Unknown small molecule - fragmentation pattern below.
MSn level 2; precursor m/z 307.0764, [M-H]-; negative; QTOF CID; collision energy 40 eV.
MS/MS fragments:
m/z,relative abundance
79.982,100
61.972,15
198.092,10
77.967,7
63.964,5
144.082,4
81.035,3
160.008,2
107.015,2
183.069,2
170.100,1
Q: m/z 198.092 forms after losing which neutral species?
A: CH3NO3S
Q: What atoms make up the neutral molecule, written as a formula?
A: C14H16N2O4S
Q: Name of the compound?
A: N-(4-ethylphenyl)-5-methyl-4-sulfamoylfuran-2-carboxamide
Q: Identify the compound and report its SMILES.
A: O=S(N)(=O)c1cc(C(=O)Nc2ccc(CC)cc2)oc1C
